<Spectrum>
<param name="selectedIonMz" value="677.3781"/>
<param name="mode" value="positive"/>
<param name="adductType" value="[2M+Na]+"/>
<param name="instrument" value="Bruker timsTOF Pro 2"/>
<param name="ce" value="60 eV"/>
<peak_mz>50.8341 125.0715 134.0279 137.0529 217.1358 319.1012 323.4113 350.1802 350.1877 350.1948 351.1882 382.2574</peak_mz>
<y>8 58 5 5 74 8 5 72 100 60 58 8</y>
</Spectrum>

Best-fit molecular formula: C19H25N3O2. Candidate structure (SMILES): CC(C)c1cc(C(=O)N2CCN(CCc3ccccc3)CC2)no1.
